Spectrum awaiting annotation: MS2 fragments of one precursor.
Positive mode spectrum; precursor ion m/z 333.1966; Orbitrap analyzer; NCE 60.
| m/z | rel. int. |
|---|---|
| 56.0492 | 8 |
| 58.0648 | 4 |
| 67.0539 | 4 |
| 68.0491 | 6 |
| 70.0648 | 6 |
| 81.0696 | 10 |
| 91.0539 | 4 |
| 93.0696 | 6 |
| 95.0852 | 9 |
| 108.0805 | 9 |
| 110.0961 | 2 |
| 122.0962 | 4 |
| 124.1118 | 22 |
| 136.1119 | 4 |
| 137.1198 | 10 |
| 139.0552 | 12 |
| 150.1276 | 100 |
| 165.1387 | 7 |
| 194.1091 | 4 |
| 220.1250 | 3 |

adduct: [M+H]+
formula: C19H25FN2O2
smiles: CC(Oc1ccccc1F)C(=O)N1CC(N2CC3CCCC3C2)C1
